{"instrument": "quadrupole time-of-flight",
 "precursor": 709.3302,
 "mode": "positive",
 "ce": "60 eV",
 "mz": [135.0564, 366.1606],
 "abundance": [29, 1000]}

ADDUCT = [2M+Na]+
FORMULA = C19H22FN3O2
PRECURSOR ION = C38H44F2N6NaO4+
SMILES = O=C(c1n[nH]c2c1CCC2)N1CCC(OCc2ccccc2F)CC1
